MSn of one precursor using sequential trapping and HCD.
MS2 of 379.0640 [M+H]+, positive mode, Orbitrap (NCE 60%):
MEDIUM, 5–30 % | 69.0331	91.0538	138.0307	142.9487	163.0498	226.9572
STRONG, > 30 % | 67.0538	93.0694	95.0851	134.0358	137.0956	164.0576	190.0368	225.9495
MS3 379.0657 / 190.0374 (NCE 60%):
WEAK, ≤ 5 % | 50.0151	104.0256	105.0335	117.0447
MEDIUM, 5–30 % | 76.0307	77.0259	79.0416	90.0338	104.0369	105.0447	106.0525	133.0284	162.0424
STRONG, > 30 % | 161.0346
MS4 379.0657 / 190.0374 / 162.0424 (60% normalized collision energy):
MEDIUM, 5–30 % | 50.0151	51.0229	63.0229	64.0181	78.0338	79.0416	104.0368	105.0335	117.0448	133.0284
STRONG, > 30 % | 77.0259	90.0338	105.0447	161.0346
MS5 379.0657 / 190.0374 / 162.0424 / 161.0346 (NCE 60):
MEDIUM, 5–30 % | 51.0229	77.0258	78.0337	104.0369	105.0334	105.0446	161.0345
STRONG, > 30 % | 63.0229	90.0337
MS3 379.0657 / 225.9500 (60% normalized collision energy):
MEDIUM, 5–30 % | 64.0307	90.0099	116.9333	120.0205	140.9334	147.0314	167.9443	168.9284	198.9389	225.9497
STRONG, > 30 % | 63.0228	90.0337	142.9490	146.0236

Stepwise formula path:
C17H20BrN2O3+, minus C8H14Br gives C9H6N2O3+, minus CO gives C8H6N2O2+, minus H gives C8H5N2O2+
C17H20BrN2O3+, minus C9H15NO gives C8H5BrNO2+
{"formula": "C17H19BrN2O3", "name": "N'-[(E)-(6-bromo-1,3-benzodioxol-5-yl)methylidene]-1-methylbicyclo[4.1.0]heptane-7-carbohydrazide", "smiles": "CC12CCCCC1C2C(=O)NN=Cc1cc2c(cc1Br)OCO2"}
